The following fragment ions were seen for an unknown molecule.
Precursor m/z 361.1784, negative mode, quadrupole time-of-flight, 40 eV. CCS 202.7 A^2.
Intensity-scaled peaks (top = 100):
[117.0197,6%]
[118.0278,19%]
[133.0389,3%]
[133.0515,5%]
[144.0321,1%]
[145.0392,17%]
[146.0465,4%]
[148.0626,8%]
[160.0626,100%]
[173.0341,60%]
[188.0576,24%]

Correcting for [M-H]-, the parent compound comes out at 361.1784 + 1.0073 = 362.1857 Da.
Taking C20H22N6O from the 56 candidates at 10 ppm (+0.5 ppm error, RDBE 13).
Which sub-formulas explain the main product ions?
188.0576 C8H6N5O-, loss of C12H15N
173.0341 C7H3N5O-, loss of C13H18N
160.0626 C7H6N5-, loss of C13H15NO
148.0626 C6H6N5-, loss of C14H15NO
146.0465 C6H4N5-, loss of C14H17NO
133.0515 C6H5N4-, loss of C14H16N2O
117.0197 C5HN4-, loss of C15H20N2O
Structural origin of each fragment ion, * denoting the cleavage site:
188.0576 *C(=O)CN(C)c1ncnc2nc[nH]c12
173.0341 *C(=O)CN(*)c1ncnc2nc[nH]c12
160.0626 *CN(C)c1ncnc2nc[nH]c12
148.0626 *N(C)c1ncnc2nc[nH]c12
The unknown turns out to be 2-[methyl(7H-purin-6-yl)amino]-1-[4-(2-methylphenyl)-1,2,3,6-tetrahydropyridin-1-yl]ethan-1-one; its formula is C20H22N6O and its SMILES is Cc1ccccc1C1=CCN(C(=O)CN(C)c2ncnc3nc[nH]c23)CC1.
